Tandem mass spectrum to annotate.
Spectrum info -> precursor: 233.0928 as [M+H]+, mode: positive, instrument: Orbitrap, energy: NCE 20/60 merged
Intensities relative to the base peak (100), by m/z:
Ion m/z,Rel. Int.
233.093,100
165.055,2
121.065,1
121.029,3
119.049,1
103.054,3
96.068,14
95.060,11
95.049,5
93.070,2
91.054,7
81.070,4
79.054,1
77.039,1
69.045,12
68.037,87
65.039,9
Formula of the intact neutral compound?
C12H12N2O3
Library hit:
Dazoxiben
Structure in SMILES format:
O=C(O)c1ccc(OCCn2ccnc2)cc1
